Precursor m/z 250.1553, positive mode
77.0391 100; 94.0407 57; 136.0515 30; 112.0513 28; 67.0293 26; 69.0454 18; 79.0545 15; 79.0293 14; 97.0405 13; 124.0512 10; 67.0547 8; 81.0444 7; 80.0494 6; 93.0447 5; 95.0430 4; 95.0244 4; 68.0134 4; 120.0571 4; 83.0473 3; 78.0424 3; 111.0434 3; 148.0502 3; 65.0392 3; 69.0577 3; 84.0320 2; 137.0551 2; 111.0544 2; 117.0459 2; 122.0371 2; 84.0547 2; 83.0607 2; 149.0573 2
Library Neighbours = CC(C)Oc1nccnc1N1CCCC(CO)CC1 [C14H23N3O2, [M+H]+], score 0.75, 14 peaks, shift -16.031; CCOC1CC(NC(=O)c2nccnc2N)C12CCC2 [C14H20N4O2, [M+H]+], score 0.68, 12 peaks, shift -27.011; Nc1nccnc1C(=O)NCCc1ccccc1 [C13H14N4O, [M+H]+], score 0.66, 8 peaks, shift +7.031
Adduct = [M+H]+
Neutral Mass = 249.1477
Formula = C13H19N3O2
Precursor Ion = C13H20N3O2+
Fragments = 136.0515 C6H6N3O+, 97.0405 C4H5N2O+, 94.0407 C4H4N3+, 79.0545 C6H7+, 79.0293 C4H3N2+, 77.0391 C6H5+, 69.0454 C3H5N2+, 67.0293 C3H3N2+
Smiles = CC(C)Oc1nccnc1N1CC2C(CO)C2C1
Name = [(1R,5S,6R)-3-[3-(propan-2-yloxy)pyrazin-2-yl]-3-azabicyclo[3.1.0]hexan-6-yl]methanol
Instrument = Bruker timsTOF Pro 2
Collision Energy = 60 eV
Ccs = 159.7
